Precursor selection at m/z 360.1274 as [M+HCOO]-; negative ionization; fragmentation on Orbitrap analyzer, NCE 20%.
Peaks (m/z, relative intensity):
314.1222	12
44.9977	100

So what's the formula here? C18H21NO2S
SMILES: Cc1cccc(CC(=O)NCC2(O)CCCc3sccc32)c1
Structure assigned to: N-[(4-hydroxy-4,5,6,7-tetrahydro-1-benzothiophen-4-yl)methyl]-2-(3-methylphenyl)acetamide
